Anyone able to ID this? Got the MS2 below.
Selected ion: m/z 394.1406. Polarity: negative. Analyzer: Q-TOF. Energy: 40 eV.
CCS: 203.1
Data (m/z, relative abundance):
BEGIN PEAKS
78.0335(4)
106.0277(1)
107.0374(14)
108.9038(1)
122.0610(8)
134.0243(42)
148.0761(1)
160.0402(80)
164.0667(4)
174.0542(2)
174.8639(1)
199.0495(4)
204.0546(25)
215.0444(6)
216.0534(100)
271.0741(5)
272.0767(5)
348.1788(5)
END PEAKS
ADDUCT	[M-H]-
FORMULA	C21H21N3O5
SMILES	CCN(CC(=O)Nc1ccc(OC)cc1)C(=O)c1ccc2c(c1)C(=O)N(C)C2=O
